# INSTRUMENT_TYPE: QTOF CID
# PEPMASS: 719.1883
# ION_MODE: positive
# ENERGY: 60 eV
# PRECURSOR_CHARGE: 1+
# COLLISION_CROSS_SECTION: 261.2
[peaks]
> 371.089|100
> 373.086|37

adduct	[2M+Na]+
formula	C16H17ClN4O3
